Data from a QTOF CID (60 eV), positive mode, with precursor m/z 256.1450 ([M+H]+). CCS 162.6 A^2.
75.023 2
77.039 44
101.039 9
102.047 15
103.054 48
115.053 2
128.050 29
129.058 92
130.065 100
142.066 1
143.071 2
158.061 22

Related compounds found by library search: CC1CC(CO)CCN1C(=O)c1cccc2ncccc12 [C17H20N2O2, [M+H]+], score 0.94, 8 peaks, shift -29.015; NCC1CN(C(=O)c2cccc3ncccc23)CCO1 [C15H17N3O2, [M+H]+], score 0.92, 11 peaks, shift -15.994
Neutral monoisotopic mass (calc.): 255.1372
Predicted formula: C15H17N3O
Determine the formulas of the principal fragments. 158.061 C10H8NO+, 130.065 C9H8N+, 129.058 C9H7N+, 128.050 C9H6N+, 77.039 C6H5+
Please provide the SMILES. CC1CN(C(=O)c2cccc3ncccc23)CCN1
